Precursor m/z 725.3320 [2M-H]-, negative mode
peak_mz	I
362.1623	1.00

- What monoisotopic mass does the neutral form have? 363.1695
- What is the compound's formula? C20H21N5O2
- Give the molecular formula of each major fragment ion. 362.1623 C20H20N5O2-
- Instrument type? Bruker timsTOF Pro 2
- Energy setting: 40 eV
- CCS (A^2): 257.4
